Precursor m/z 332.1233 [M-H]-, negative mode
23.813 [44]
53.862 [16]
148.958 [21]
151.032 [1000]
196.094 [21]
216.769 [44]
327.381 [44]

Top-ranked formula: C14H18F3N3O3. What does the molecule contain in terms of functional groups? urea, pyridine, trifluoromethyl. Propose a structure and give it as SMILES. CC1(NC(=O)Nc2ccnc(OCC(F)(F)F)c2)CCOCC1. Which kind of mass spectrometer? Bruker timsTOF Pro 2. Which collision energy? 40 eV. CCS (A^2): 198.6.
